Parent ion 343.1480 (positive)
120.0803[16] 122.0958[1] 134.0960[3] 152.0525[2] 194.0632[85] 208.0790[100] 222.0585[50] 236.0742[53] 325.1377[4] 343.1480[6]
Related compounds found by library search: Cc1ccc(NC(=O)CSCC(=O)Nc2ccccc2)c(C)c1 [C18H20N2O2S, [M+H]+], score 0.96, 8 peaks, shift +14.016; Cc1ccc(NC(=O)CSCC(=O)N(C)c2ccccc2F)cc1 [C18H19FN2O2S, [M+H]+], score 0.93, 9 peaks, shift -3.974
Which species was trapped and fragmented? [M+H]+
What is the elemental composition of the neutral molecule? C19H22N2O2S
Key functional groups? amide, thioether, benzene ring
Annotated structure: c1cc(C)ccc1NC(=O)CSCC(=O)Nc1ccccc1CC
MS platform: Orbitrap ID-X
Energy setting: NCE 20%
